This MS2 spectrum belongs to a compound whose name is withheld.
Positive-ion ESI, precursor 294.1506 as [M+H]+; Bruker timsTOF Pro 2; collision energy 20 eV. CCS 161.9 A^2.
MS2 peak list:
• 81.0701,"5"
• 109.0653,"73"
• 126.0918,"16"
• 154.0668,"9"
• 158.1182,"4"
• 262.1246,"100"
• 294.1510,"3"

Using [M+H]+, the arithmetic 294.1506 - 1.0073 gives 293.1433 Da for M.
18 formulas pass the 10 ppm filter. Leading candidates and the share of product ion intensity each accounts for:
C9H20FN7OS -0.3 ppm, 50%
C16H20FNO3 +2.1 ppm, 100%
C10H21FN5O2P +5.6 ppm, 52%
C19H19NO2 +6.0 ppm, 47%
C9H17F2N7O2 +7.3 ppm, 52%
C16H20FNO3 explains the most fragment signal, so it is taken as the formula (+2.1 ppm, 7 rings plus double bonds).
Fragment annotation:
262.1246 C15H17FNO2+, loss of methanol (CH4O)
154.0668 C8H9FNO+, loss of C8H12O2
126.0918 C7H12NO+, loss of C9H9FO2
109.0653 C7H9O+, loss of C9H12FNO2
81.0701 C6H9+, loss of C10H12FNO3
Portions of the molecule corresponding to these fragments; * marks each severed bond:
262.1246 *C(=O)C1CCCCC1NC(=O)Cc1ccccc1F
154.0668 *NC(=O)Cc1ccccc1F
109.0653 *C(=O)C1CCCCC1*
81.0701 *C1CCCCC1*
Final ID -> COC(=O)C1CCCCC1NC(=O)Cc1ccccc1F | C16H20FNO3
